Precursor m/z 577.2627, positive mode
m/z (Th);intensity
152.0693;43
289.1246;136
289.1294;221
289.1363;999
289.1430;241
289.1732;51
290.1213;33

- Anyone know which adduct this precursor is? [2M+H]+
- Elemental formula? C16H17FN2O2
- Label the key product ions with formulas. 152.0693 C8H10NO2+
- Enter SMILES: Cc1ccoc1C(=O)N1CCNC(c2cccc(F)c2)C1
- Which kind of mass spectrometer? Bruker timsTOF Pro 2
- Which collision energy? 20 eV
- Collision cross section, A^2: 239.1
